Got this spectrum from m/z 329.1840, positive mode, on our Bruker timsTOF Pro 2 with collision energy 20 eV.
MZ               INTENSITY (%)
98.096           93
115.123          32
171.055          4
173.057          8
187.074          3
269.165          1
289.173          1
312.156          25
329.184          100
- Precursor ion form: [M+H]+
- Monoisotopic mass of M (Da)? 328.1762
- Neutral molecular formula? C17H23F3N2O
- Rings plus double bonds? 6
- Substructure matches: amide; primary amine; benzene ring; piperidine; trifluoromethyl
- What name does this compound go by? 1-(4-amino-2-methylpiperidin-1-yl)-3-[3-(trifluoromethyl)phenyl]butan-1-one
- Report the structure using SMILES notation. CC(CC(=O)N1CCC(N)CC1C)c1cccc(C(F)(F)F)c1
